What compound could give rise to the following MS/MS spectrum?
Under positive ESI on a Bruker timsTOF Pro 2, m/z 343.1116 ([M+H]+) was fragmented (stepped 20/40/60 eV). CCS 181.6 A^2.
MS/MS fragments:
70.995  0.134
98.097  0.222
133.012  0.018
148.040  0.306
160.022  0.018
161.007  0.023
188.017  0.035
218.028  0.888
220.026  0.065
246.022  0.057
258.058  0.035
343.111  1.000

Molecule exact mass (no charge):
342.1038
Annotated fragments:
246.022 C12H8NO3S+, 218.028 C11H8NO2S+, 188.017 C10H6NOS+, 98.097 C6H12N+
Determine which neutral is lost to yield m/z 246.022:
C6H11N
What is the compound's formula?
C18H18N2O3S
DBE:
11
Identify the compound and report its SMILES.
C=CCN(CC=C)C(=O)Cc1csc(-c2ccc3c(c2)OCO3)n1
What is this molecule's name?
2-[2-(1,3-dioxaindan-5-yl)-1,3-thiazol-4-yl]-N,N-bis(prop-2-en-1-yl)acetamide
